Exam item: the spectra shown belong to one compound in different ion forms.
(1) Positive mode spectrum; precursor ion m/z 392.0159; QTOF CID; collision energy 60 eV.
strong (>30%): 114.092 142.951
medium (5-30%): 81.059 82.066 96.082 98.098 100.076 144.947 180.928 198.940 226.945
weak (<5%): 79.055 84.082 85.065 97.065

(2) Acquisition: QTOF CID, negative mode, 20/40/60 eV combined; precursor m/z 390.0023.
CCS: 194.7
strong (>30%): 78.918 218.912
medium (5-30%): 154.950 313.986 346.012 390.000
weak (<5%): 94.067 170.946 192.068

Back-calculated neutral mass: 391.0086 from 392.0159 as [M+H]+, 391.0096 from 390.0023 as [M-H]-.
formula: C14H18BrNO5S
fragments: from the [M-H]- precursor, 346.012 C13H17BrNO3S-, 313.986 C12H13BrNO2S-, 218.912 C6H4BrO2S-, 154.950 C6H4Br-, 78.918 Br-
smiles: COC1CCN(S(=O)(=O)c2ccc(C(=O)O)cc2Br)CC1C
name: 3-bromo-4-[(4-methoxy-3-methylpiperidin-1-yl)sulfonyl]benzoic acid
